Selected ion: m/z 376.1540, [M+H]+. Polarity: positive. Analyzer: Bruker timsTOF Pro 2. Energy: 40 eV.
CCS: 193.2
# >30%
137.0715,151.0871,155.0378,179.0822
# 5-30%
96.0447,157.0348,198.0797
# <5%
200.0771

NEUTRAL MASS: 375.1462
PRECURSOR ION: C18H23ClN5O2+
FRAGMENTS: 198.0797 C9H13ClN3+; 179.0822 C9H11N2O2+; 155.0378 C7H8ClN2+; 151.0871 C8H11N2O+; 137.0715 C7H9N2O+
FORMULA: C18H22ClN5O2
RDBE: 10
GROUPS: amide; pyridine; piperazine; pyrimidine; aryl chloride
SMILES: c1ccnc(N2CCN(C(=O)CCc3c(C)nc(C)[nH]c3=O)CC2)c1Cl
NAME: 5-{3-[4-(3-chloropyridin-2-yl)piperazin-1-yl]-3-oxopropyl}-2,6-dimethyl-3,4-dihydropyrimidin-4-one
